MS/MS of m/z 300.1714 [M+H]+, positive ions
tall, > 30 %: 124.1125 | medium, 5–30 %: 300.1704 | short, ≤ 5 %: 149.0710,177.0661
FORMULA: C17H21N3O2
SMILES: COc1ccc(-c2noc(C3CC4(CCCC4)CN3)n2)cc1
NAME: 3-[3-(4-methoxyphenyl)-1,2,4-oxadiazol-5-yl]-2-azaspiro[4.4]nonane
INSTRUMENT: Bruker timsTOF Pro 2
COLLISION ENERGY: 20 eV
CCS: 181.1
